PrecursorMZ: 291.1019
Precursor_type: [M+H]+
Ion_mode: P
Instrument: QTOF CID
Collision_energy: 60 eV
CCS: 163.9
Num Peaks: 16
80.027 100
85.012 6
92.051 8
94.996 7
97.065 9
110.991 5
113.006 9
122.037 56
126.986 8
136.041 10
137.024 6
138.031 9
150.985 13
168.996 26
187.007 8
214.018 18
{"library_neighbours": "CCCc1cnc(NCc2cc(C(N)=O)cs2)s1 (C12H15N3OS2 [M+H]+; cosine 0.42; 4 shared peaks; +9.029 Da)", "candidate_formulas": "C8H19FN2O6S (-0.6 ppm), C13H20Cl2N2O (-2.2 ppm), C9H12F2N6O3 (+2.5 ppm), C11H18N2O5S (+3.4 ppm), C13H15N4O2P (+4.7 ppm); 44 CHNOPSFCl formulas within 10 ppm", "formula": "C11H18N2O5S", "smiles": "COC(=O)c1c(C)oc(C)c1S(=O)(=O)NCCCN"}
